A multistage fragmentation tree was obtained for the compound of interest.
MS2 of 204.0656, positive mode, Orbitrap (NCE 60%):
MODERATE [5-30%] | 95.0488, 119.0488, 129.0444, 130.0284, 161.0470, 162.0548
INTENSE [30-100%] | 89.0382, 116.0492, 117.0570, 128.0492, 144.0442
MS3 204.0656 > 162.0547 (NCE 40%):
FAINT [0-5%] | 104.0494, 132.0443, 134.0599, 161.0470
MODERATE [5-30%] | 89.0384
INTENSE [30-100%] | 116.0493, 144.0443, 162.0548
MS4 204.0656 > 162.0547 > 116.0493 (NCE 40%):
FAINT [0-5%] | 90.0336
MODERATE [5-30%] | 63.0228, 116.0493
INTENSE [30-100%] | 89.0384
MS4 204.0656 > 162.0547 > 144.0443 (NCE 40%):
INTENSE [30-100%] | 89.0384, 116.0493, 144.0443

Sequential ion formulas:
C11H10NO3+ -(C2H2O)-> C9H8NO2+ -(CH2O2)-> C8H6N+
C11H10NO3+ -(C2H2O)-> C9H8NO2+ -(H2O)-> C9H6NO+
Precursor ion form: [M+H]+. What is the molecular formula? C11H9NO3. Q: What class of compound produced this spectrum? Quinolines and derivatives. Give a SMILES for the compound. COc1cc(C(=O)O)c2ccccc2n1.
